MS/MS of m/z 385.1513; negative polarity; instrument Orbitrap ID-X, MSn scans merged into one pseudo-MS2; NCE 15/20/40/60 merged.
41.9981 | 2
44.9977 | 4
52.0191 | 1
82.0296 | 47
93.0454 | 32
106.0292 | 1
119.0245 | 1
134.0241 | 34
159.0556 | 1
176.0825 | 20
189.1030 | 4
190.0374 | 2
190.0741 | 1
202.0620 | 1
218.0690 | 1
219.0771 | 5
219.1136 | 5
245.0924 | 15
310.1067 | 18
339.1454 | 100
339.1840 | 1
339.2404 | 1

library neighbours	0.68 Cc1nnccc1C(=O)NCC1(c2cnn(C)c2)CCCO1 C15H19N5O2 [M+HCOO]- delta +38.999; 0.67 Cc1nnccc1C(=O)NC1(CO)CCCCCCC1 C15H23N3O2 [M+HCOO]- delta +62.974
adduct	[M+HCOO]-
neutral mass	340.1535
formula	C18H20N4O3
fragments	339.1454 C18H19N4O3-; 245.0924 C13H13N2O3-; 219.1136 C12H15N2O2-; 219.0771 C11H11N2O3-; 176.0825 C9H10N3O-; 134.0241 C7H4NO2-; 93.0454 C5H5N2-; 82.0296 C4H4NO-
neutral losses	CH2O2 (formic acid from the adduct) to 339.1454
groups	lactam; urea; benzene ring; pyridine; piperazine
smiles	CCOc1ccc(NC(=O)N2CCN(c3cccnc3)C(=O)C2)cc1
